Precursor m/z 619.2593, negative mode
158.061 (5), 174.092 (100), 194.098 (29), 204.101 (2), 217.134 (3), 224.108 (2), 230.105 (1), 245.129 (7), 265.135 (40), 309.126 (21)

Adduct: [2M-H]-
Formula: C15H19FN2O4
Precursor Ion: C30H37F2N4O8-
Smiles: CC(C)CC(=O)Nc1ccc(C(=O)NC(C)C(=O)O)cc1F
Instrument: Bruker timsTOF Pro 2
Collision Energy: 60 eV
Ccs: 250.0
